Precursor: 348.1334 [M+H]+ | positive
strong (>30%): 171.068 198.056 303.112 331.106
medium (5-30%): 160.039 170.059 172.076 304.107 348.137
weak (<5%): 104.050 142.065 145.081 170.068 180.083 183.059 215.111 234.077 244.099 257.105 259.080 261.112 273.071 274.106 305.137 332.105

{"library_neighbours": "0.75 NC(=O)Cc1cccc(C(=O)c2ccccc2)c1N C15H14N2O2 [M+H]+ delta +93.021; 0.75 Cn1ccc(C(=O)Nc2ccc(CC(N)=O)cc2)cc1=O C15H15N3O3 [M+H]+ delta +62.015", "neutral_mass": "347.1270", "candidate_formulas": "C15H18ClN7O (0.0 ppm), C20H17N3O3 (-2.5 ppm), C13H28ClFNO2PS (+3.0 ppm), C16H13N9O (+5.2 ppm), C14H23Cl2N5O (-5.3 ppm); 75 CHNOPSFCl formulas within 10 ppm", "formula": "C20H17N3O3", "precursor_ion": "C20H18N3O3+", "fragments": "331.106 C20H15N2O3+; 303.112 C19H15N2O2+; 198.056 C12H8NO2+; 171.068 C11H9NO+; 170.059 C11H8NO+", "groups": "amide, benzene ring, pyridine", "name": "2-methyl-3-[3-(pyridin-4-yloxy)benzamido]benzamide", "smiles": "Cc1c(NC(=O)c2cccc(Oc3ccncc3)c2)cccc1C(N)=O", "instrument": "Bruker timsTOF Pro 2", "collision_energy": "40 eV", "ccs": "178.1"}
